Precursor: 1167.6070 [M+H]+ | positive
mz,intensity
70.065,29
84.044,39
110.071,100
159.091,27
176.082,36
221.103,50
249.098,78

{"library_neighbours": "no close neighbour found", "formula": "C56H78N16O12", "diagnostic_ions": "159.091 = tryptophan immonium, 110.071 = histidine immonium, 70.065 = pyrrolinium (proline/pyrrolidine immonium)", "name": "Alarelin", "smiles": "CCNC(=O)C1CCCN1C(=O)C(CCCN=C(N)N)NC(=O)C(CC(C)C)NC(=O)C(C)NC(=O)C(Cc1ccc(O)cc1)NC(=O)C(CO)NC(=O)C(Cc1c[nH]c2ccccc12)NC(=O)C(Cc1cnc[nH]1)NC(=O)C1CCC(=O)N1", "instrument": "Orbitrap ID-X, MSn scans merged into one pseudo-MS2", "collision_energy": "merged NCE 20/40/45/60"}
